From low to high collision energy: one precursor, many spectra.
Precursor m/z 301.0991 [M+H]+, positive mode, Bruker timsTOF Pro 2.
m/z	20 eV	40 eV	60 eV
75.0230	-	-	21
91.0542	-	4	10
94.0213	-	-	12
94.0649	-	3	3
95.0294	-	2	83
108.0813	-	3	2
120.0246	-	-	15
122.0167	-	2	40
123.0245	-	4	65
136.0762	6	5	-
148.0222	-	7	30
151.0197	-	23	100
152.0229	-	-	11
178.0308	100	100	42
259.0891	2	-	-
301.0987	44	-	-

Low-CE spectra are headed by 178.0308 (C9H5FNO2+); high-CE spectra are headed by 151.0197 (C8H4FO2+).
Fragments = 178.0308 C9H5FNO2+; 151.0197 C8H4FO2+; 123.0245 C7H4FO+; 122.0167 C7H3FO+; 120.0246 C7H3FN+; 95.0294 C6H4F+; 94.0213 C6H3F+; 75.0230 C6H3+
Formula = C16H13FN2O3
Smiles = O=C1c2ccc(F)cc2C(=O)N1Cc1noc2c1CCCC2
